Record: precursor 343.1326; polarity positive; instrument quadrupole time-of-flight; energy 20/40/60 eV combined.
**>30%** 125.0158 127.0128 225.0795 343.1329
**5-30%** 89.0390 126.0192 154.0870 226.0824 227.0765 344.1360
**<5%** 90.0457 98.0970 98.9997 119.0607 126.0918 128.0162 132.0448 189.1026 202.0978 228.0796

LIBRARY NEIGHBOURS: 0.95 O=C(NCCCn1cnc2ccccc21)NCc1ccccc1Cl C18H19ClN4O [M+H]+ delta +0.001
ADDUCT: [M+H]+
CANDIDATE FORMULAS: C18H19ClN4O (+1.7 ppm), C14H24ClFO6 (+2.3 ppm), C10H20F2N6O3S (-9.5 ppm); 72 CHNOPSFCl formulas within 10 ppm
FORMULA: C18H19ClN4O
DIAGNOSTIC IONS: 125.0158 = chlorobenzyl
SMILES: O=C(NCCCn1cnc2ccccc21)NCc1ccc(Cl)cc1
